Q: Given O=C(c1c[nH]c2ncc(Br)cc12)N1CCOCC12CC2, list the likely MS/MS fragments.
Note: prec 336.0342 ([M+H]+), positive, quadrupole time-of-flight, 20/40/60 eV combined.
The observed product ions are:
[
"112.076","8"
"114.092","19"
"116.038","4"
"118.053","9"
"144.033","6"
"145.040","3"
"167.945","4"
"194.956","9"
"195.964","10"
"196.971","8"
"208.971","4"
"222.951","52"
"224.966","25"
"336.035","100"
]
